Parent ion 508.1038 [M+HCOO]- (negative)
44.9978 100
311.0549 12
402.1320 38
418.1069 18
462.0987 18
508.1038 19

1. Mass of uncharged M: 463.1061
2. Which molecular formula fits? C24H19BFNO5S
3. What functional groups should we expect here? imide, thioether, benzene ring, aryl fluoride
4. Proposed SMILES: O=C1SC(=Cc2ccc(OCc3cccc(B(O)O)c3)cc2)C(=O)N1Cc1ccc(F)cc1
5. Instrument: Orbitrap ID-X
6. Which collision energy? NCE 15%
